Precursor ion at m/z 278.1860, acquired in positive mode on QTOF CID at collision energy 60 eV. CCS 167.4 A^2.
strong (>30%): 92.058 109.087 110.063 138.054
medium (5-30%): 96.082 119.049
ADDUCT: [M+H]+
NEUTRAL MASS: 277.1790
FORMULA: C15H23N3O2
FRAGMENTS: 138.054 C7H8NO2+; 119.049 C8H7O+; 109.087 C7H11N+; 96.082 C6H10N+
SMILES: CCCc1nc(C(=O)N2CCCC3CN(C)CC32)co1
